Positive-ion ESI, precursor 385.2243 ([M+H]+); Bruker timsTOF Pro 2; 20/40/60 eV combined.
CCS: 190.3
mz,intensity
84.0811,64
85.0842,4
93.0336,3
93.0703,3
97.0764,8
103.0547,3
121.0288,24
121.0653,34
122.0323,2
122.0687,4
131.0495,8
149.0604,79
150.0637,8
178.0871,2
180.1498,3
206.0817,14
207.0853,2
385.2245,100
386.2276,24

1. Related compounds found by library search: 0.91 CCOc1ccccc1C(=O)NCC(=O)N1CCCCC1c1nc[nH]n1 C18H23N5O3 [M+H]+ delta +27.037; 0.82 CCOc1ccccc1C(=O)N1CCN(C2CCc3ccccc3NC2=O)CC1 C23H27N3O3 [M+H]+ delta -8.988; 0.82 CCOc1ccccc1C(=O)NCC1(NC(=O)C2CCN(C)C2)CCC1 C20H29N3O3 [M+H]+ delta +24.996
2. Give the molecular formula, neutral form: C21H28N4O3
3. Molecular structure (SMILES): CCOc1ccccc1C(=O)NCC(=O)N1CCCC(n2ccnc2CC)C1
